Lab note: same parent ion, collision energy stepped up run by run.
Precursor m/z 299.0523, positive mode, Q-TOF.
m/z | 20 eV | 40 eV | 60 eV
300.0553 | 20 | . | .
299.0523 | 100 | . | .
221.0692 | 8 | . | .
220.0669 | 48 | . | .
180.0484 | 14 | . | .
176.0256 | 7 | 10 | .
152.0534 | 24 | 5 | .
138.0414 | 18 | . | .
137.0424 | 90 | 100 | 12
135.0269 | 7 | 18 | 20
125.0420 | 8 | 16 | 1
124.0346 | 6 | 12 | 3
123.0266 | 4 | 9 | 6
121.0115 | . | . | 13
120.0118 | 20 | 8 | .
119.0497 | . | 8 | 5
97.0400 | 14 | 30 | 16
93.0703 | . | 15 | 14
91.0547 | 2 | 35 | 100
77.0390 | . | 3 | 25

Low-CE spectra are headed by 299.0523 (C12H15N2O3S2+); high-CE spectra are headed by 91.0547 (C7H7+).
The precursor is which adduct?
[M+H]+
Peak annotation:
220.0669 C11H12N2OS+; 176.0256 C5H8N2O3S+; 137.0424 C8H9S+; 135.0269 C8H7S+; 125.0420 C7H9S+; 124.0346 C7H8S+; 121.0115 C7H5S+; 97.0400 C4H5N2O+
What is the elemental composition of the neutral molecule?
C12H14N2O3S2
Structure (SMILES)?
Cc1cccc(SCc2nc(CS(C)(=O)=O)no2)c1
